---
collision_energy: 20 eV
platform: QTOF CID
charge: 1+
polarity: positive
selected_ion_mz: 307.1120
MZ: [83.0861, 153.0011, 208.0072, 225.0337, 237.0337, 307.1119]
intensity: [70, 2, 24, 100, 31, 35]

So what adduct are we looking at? [M+H]+. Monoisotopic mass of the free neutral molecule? 306.1038. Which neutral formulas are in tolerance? C15H18N2O3S (+3.0 ppm), C14H23ClO3S (-3.0 ppm), C11H22F3O2PS (+5.6 ppm), C16H11FN6 (+5.9 ppm); 53 CHNOPSFCl formulas within 10 ppm. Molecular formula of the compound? C15H18N2O3S. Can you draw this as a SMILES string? CC1(C)CCCN1S(=O)(=O)c1ccccc1-c1ccno1.
